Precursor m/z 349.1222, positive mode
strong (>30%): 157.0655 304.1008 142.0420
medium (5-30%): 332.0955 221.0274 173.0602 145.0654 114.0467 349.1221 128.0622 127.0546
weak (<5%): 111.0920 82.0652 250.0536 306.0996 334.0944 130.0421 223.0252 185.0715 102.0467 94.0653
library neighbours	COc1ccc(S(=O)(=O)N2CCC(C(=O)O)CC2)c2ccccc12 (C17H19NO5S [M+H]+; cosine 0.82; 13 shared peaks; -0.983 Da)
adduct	[M+H]+
neutral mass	348.1144
formula	C17H20N2O4S
fragments	304.1008 C16H18NO3S+; 157.0655 C11H9O+; 142.0420 C10H6O+
name	1-[(6-methoxynaphthalen-2-yl)sulfonyl]piperidine-4-carboxamide
smiles	COc1ccc2cc(S(=O)(=O)N3CCC(C(N)=O)CC3)ccc2c1
instrument	Bruker timsTOF Pro 2
collision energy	20/40/60 eV combined
ccs	179.5
